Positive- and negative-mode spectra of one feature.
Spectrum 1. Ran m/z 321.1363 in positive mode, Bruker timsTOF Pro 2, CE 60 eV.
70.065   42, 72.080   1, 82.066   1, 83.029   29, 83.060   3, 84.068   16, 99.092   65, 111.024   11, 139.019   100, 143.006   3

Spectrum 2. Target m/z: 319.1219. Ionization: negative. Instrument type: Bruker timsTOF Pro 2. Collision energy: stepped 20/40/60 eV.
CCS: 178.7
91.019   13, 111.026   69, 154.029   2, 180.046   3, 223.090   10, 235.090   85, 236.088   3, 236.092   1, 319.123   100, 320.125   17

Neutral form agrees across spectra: 320.1290 from 321.1363 as [M+H]+, 320.1292 from 319.1219 as [M-H]-.
{"formula": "C15H17FN4O3", "fragments": "from the [M-H]- precursor, 235.090 C12H12FN2O2-; 223.090 C11H12FN2O2-; 111.026 C6H4FO-; 91.019 C6H3O-", "smiles": "Cc1noc(CN2CCN(C(=O)c3c(O)cccc3F)CC2)n1", "name": "3-fluoro-2-{4-[(3-methyl-1,2,4-oxadiazol-5-yl)methyl]piperazine-1-carbonyl}phenol"}
